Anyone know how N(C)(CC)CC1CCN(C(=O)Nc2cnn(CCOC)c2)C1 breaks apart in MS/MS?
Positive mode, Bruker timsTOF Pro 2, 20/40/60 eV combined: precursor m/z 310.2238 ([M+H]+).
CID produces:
|Peak m/z|rel. int.|Ion|
|---:|---:|---:|
|72.081|56|C4H10N+|
|81.045|3|C4H5N2+|
|84.081|15|C5H10N+|
|109.041|3|C5H5N2O+|
|112.077|2|C6H10NO+|
|136.051|15|C6H6N3O+|
|140.083|2|C6H10N3O+|
|143.155|71|C8H19N2+|
|168.077|100|C7H10N3O2+|
|169.134|65|C9H17N2O+|
|251.152|3|C12H19N4O2+|
|310.224|56|C15H28N5O2+|
Collision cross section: 175.9
